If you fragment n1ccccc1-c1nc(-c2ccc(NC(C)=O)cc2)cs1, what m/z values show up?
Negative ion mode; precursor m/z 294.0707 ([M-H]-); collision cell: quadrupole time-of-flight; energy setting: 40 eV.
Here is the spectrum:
m/e | Abund
117.0438 | 9
130.0516 | 10
147.0161 | 100
148.0217 | 61
148.0305 | 13
158.0661 | 9
190.0356 | 9
252.0586 | 23
294.0707 | 15
